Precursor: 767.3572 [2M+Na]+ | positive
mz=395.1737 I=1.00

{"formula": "C24H24N2O2", "rdbe": "14", "instrument": "Bruker timsTOF Pro 2", "collision_energy": "20/40/60 eV combined", "ccs": "281.6"}
